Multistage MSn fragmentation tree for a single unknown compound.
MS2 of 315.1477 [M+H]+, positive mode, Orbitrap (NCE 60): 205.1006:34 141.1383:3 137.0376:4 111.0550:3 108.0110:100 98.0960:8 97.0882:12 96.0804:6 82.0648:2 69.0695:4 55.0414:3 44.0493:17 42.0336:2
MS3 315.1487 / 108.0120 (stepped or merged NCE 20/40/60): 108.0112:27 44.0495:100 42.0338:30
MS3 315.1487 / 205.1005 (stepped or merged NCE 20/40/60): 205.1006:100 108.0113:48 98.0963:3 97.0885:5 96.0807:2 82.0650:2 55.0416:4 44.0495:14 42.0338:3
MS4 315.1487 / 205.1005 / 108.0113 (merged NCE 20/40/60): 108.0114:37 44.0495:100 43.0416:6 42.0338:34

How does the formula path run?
C13H23N4O3S+, minus C11H17N3O gives C2H6NO2S+
C13H23N4O3S+, minus C5H6N2O gives C8H17N2O2S+, minus C6H11N gives C2H6NO2S+
Candidate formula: C13H22N4O3S. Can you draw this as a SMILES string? C1(COc2ccc(C)nn2)CCN(S(=O)(=O)N(C)C)CC1.
